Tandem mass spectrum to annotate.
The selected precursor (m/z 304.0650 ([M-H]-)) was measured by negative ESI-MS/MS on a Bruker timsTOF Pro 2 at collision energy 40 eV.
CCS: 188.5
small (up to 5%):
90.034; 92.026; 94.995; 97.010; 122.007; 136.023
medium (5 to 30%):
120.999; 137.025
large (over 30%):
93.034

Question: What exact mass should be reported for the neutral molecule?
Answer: 305.0722
Question: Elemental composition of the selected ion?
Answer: C15H14NO4S-
Question: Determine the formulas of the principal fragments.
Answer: 137.025 C7H5O3-, 120.999 C6H3NS-, 93.034 C6H5O-
Question: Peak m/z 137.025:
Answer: C7H5O3-
Question: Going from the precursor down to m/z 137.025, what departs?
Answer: C8H9NOS
Question: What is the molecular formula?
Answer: C15H15NO4S
Question: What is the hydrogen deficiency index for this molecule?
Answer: 9
Question: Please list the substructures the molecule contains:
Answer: carboxylic acid, amide, benzene ring, thiophene
Question: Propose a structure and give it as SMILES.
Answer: Cc1ccc(C(=O)NCCOc2ccc(C(=O)O)cc2)s1
Question: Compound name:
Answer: 4-{2-[(5-methylthiophen-2-yl)formamido]ethoxy}benzoic acid
